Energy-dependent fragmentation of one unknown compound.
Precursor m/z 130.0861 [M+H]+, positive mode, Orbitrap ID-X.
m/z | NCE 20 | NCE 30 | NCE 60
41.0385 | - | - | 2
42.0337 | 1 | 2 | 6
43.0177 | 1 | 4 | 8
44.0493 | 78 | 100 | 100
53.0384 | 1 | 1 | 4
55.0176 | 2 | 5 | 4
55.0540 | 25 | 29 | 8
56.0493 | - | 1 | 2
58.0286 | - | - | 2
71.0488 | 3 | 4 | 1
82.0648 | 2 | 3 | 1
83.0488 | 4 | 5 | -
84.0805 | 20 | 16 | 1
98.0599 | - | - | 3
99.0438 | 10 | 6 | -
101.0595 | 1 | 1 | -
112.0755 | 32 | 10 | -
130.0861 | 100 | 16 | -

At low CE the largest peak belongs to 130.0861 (C6H12NO2+); by high CE, 44.0493 (C2H6N+) is largest.
1. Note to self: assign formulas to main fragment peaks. 112.0755 C6H10NO+, 84.0805 C5H10N+, 55.0540 C4H7+, 44.0493 C2H6N+
2. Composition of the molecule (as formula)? C6H11NO2
3. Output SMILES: CN1CC(CC(=O)O)C1
4. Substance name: 2-(1-methylazetidin-3-yl)acetic acid
